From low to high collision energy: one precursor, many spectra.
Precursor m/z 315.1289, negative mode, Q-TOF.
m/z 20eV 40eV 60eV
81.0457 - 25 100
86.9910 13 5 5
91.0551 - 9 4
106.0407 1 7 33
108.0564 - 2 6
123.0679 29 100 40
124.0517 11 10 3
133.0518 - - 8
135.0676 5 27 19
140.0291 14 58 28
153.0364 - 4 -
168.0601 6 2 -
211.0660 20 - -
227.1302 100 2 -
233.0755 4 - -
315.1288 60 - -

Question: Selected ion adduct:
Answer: [M-H]-
Question: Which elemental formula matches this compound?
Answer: C16H20N4OS
Question: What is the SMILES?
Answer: Cc1cc(N)nc(SC(C)C(=O)NCCc2ccccc2)n1
